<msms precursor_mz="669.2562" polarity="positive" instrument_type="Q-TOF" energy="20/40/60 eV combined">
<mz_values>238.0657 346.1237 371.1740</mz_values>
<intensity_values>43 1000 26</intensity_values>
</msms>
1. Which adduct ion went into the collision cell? [2M+Na]+
2. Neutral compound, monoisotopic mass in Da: 323.1333
3. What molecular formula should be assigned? C17H19F2NO3
